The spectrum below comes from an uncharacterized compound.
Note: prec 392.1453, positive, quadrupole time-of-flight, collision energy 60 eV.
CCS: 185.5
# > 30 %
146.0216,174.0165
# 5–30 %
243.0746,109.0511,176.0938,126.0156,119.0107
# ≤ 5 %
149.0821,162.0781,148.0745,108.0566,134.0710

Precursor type [M+H]+; M(neutral) = 392.1453 - 1.0073 = 391.1380 Da.
Of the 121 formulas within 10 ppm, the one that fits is C17H16F3N7O (+3.0 ppm, RDBE 12).
Main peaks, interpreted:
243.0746 C11H10F3N2O+, loss of C6H7N5
174.0165 C7H3F3NO+, loss of C10H14N6
146.0216 C6H3F3N+, loss of C11H14N6O
Putative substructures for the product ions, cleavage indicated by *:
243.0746 *CCN(CC*)C(=O)c1ccncc1C(F)(F)F
174.0165 *C(=O)c1ccncc1C(F)(F)F
146.0216 *c1ccncc1C(F)(F)F
Answer: C17H16F3N7O, n1ccc(C(=O)N2CCN(c3cc(C)nc4ncnn34)CC2)c(C(F)(F)F)c1
